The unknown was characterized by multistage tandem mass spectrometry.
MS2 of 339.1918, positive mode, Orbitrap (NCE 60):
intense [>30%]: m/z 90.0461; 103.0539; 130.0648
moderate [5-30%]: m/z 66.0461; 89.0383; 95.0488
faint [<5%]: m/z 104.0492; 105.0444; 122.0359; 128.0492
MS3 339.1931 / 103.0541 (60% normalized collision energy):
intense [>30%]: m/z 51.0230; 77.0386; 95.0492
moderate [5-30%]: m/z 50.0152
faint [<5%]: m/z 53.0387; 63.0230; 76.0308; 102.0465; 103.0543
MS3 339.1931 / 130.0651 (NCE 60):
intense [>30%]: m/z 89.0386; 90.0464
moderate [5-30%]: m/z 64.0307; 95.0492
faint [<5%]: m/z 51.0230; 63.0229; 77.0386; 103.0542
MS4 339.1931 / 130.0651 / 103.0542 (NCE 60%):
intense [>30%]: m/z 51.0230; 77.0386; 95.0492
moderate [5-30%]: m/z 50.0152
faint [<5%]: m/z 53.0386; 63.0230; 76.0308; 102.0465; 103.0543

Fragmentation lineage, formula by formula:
C18H23N6O+, minus C10H16N6O gives C8H7+
C18H23N6O+, minus C9H15N5O gives C9H8N+, minus CHN gives C8H7+
Question: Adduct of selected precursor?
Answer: [M+H]+
Question: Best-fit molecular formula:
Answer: C18H22N6O
Question: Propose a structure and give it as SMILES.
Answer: OC1CC(Cn2cccn2)CC1NCc1ccc(-n2ccnn2)cc1
Question: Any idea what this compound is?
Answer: rac-(1R,2R)-4-[(1H-pyrazol-1-yl)methyl]-2-({[4-(1H-1,2,3-triazol-1-yl)phenyl]methyl}amino)cyclopentan-1-ol
